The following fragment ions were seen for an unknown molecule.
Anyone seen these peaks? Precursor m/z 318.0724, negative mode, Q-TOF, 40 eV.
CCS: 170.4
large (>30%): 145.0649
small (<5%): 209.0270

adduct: [M-H]-
formula: C15H14FN3O2S
smiles: c1n[nH]c2cc(C)c(NS(=O)(=O)Cc3ccc(F)cc3)cc12
